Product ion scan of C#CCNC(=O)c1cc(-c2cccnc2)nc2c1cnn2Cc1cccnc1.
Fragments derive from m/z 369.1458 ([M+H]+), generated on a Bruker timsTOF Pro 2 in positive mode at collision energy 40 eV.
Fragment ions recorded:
369.1465 , 100 = C21H17N6O+
286.1091 , 79 = C17H12N5+
92.0500 , 77 = C6H6N+
314.1037 , 32 = C18H12N5O+
210.0668 , 31
313.1209 , 26 = C18H13N6+
290.1039 , 17 = C16H12N5O+
182.0714 , 16
288.1227 , 10 = C17H14N5+
259.0977 , 9
343.1305 , 8 = C19H15N6O+
80.0502 , 8 = C5H6N+
